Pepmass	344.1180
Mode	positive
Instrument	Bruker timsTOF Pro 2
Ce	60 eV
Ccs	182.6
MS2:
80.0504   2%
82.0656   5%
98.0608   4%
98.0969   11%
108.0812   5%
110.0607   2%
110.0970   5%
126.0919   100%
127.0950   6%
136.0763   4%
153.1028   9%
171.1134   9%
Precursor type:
[M+H]+
Top-ranked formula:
C15H19ClFN3O3
Propose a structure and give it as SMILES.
CC(C(=O)Nc1cc(Cl)ccc1F)N1CCCC(O)(C(N)=O)C1
Chemical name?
1-{1-[(5-chloro-2-fluorophenyl)carbamoyl]ethyl}-3-hydroxypiperidine-3-carboxamide
